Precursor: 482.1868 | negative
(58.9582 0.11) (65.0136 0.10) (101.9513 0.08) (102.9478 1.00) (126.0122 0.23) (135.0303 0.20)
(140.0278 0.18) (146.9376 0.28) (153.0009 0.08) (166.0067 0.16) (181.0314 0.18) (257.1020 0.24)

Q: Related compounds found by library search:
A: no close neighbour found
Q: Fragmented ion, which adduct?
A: [M-H]-
Q: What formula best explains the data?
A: C24H29N5O4S
Q: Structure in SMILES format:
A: CCOC(=O)c1ccc(NC(=O)CSc2cc(N3CCC(C(=O)NC4CC4)CC3)ncn2)cc1
Q: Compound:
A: ETHYL 4-[2-({6-[4-(CYCLOPROPYLCARBAMOYL)PIPERIDIN-1-YL]PYRIMIDIN-4-YL}SULFANYL)ACETAMIDO]BENZOATE
Q: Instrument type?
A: Orbitrap ID-X
Q: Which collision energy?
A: NCE 60
